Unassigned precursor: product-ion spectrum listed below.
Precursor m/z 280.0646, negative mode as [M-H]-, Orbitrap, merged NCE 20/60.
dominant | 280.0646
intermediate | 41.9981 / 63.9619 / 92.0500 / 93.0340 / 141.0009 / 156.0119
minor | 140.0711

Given [M-H]-, one obtains M = 280.0646 + 1.0073 = 281.0719 Da.
14 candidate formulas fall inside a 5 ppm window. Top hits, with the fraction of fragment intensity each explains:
C13H15NO4S -1.1 ppm, 100%
C8H16ClN5O2S +2.0 ppm, 100%
C7H16N5O3PS +2.6 ppm, 100%
Rather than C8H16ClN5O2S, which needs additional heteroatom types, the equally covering C13H15NO4S is selected (-1.1 ppm, RDBE 7).
Key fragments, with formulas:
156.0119 C6H6NO2S-, loss of C7H8O2
141.0009 C6H5O2S-, loss of C7H9NO2
93.0340 C6H5O-, loss of C7H9NO3S
92.0500 C6H6N-, loss of C7H8O4S
41.9981 CNO-, loss of C12H14O3S; cyanate
Solution: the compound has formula C13H15NO4S and SMILES O=C(NS(=O)(=O)c1ccccc1)C1CC2CCC1O2.
